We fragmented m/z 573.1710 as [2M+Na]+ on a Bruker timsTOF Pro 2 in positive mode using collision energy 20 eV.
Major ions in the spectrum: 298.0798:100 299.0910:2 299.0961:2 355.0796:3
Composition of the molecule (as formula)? C13H13N3O4. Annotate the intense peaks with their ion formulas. 298.0798 C13H13N3NaO4+. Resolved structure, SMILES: C(=O)(O)C1c2ccoc2CCN1C(=O)Cc1ccn[nH]1.
